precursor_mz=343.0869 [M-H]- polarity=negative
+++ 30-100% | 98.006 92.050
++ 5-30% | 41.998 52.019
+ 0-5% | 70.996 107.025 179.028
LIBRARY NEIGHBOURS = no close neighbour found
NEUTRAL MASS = 344.0943
FORMULA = C16H16N4O3S
FRAGMENTS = 107.025 C5H3N2O-; 98.006 C4H4NS-; 92.050 C6H6N-; 52.019 C3H2N-; 41.998 CNO-
DIAGNOSTIC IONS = 41.998 = cyanate
SMILES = Cc1csc(CNC(=O)C2CC(C(=O)O)=NN2c2ccccc2)n1
INSTRUMENT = Orbitrap ID-X
COLLISION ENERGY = NCE 60%
